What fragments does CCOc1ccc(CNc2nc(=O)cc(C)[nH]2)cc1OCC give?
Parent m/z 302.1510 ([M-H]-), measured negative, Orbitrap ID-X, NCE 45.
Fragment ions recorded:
244.0719 = 1000 C12H10N3O3-,
136.0397 = 313,
219.1131 = 243,
272.1033 = 239 C14H14N3O3-,
123.0432 = 147 C5H5N3O-,
107.0245 = 107 C5H3N2O-,
124.0509 = 77 C5H6N3O-,
189.0662 = 72,
161.0350 = 56,
243.0639 = 51 C12H9N3O3-,
164.0708 = 44 C9H10NO2-,
302.1500 = 41 C16H20N3O3-
